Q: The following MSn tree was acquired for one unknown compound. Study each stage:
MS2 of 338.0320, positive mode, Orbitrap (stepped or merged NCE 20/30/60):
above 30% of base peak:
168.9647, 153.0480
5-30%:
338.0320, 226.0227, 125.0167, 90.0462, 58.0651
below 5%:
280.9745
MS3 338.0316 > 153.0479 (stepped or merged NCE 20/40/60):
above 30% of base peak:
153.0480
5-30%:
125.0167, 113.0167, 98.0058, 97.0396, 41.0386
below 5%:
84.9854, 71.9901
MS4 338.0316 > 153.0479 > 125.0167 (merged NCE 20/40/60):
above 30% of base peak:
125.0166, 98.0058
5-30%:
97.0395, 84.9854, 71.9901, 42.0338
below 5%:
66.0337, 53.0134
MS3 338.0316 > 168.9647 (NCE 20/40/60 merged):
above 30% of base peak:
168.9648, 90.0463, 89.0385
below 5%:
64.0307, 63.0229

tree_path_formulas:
C14H17BrN3S+ -(C7H8BrN)-> C7H9N2S+ -(C2H4)-> C5H5N2S+
C14H17BrN3S+ -(C7H11N3S)-> C7H6Br+
Adduct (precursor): [M+H]+. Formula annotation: C14H16BrN3S. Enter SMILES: c1ccnc(SCCCNCc2ccc(Br)cc2)n1.
